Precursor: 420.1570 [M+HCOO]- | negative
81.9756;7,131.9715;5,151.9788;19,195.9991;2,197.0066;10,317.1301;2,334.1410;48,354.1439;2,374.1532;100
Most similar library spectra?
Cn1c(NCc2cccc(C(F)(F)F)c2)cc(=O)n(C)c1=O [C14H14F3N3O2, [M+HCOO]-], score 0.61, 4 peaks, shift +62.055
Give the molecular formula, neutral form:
C17H24F3N3OS
Best-matching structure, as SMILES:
CN(Cc1nc(C(F)(F)F)cs1)C(=O)NC1CCCC12CCCCC2
Annotated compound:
3-methyl-1-{spiro[4.5]decan-1-yl}-3-{[4-(trifluoromethyl)-1,3-thiazol-2-yl]methyl}urea
Instrument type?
Bruker timsTOF Pro 2
CE:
20/40/60 eV combined
CCS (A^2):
197.5
